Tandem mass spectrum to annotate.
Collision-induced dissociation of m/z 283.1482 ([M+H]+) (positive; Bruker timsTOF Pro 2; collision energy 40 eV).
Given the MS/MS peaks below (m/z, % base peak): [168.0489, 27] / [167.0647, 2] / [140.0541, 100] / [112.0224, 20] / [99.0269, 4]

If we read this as [M+H]+, the neutral should be 283.1482 - 1.0073 = 282.1409 Da.
21 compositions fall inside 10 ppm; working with C14H22N2O2S (+2.6 ppm; RDBE 5).
Main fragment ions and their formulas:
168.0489 C8H10NOS+, loss of C6H13NO
140.0541 C7H10NS+, loss of C7H13NO2
112.0224 C5H6NS+, loss of C9H17NO2
Portions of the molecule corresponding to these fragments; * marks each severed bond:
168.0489 *C(=O)CCCc1csc(C)n1
140.0541 *CCCc1csc(C)n1
112.0224 *Cc1csc(C)n1
The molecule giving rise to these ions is COCC1CCC1NC(=O)CCCc1csc(C)n1 (C14H22N2O2S).
